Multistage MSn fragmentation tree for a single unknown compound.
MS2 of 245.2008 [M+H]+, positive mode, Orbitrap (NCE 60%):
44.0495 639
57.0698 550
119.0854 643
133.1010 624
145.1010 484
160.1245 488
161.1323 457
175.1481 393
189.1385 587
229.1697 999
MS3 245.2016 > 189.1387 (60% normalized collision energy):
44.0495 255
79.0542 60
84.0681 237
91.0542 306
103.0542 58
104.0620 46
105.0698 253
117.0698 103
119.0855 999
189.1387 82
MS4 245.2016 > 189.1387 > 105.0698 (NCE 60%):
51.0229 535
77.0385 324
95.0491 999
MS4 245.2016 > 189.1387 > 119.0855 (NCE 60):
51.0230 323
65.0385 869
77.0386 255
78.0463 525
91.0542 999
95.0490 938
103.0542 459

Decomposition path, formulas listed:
C16H25N2+ -(C4H8)-> C12H17N2+ -(C4H8N2)-> C8H9+
C16H25N2+ -(C4H8)-> C12H17N2+ -(C3H6N2)-> C9H11+
FORMULA	C16H24N2
SMILES	Cc1cc(C(C)(C)C)cc(C)c1CC1=NCCN1
NAME	xylometazoline
